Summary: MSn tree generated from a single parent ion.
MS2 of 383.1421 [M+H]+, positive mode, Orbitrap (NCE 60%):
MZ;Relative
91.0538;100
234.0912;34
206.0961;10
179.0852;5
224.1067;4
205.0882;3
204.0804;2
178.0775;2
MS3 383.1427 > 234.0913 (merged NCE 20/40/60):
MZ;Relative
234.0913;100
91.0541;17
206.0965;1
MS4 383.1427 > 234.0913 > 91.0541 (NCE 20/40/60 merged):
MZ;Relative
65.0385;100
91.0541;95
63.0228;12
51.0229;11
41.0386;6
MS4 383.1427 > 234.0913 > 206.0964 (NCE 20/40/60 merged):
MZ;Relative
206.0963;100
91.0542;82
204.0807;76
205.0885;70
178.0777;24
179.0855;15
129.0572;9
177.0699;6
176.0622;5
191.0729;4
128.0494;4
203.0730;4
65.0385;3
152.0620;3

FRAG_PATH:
C21H23N2O3S+ -(C5H11NO2S)-> C16H12NO+ -(C9H5NO)-> C7H7+
C21H23N2O3S+ -(C5H11NO2S)-> C16H12NO+ -(CO)-> C15H12N+
Formula: C21H22N2O3S
Smiles: CSCCC(NC(=O)c1ccc2ccn(Cc3ccccc3)c2c1)C(=O)O
